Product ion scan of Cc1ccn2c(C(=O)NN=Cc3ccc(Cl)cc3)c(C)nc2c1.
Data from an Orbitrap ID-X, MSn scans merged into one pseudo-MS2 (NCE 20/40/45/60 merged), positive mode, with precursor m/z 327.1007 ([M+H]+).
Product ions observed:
s (>30%): 147.0916 [C9H11N2+], 188.0817 [C10H10N3O+], 327.1004 [C17H16ClN4O+]. m (5-30%): 65.0385, 110.0599, 132.0681 [C8H8N2+], 146.0837 [C9H10N2+], 190.0974 [C10H12N3O+].
